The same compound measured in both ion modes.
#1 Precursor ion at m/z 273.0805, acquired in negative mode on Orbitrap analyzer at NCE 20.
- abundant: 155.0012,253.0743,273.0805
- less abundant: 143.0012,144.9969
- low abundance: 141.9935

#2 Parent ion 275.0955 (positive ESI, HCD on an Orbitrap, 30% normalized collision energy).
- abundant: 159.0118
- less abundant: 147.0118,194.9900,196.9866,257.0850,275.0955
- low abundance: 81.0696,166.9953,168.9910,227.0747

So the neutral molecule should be 274.0878 from 273.0805 as [M-H]-; 274.0882 from 275.0955 as [M+H]+.
Identify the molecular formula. C12H16ClFN2O2
Key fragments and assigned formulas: from the [M-H]- precursor, 253.0743 C12H14ClN2O2-, 144.9969 C5H3ClFN2-
Inferred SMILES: OC1(CCNc2c(F)cncc2Cl)CCOCC1
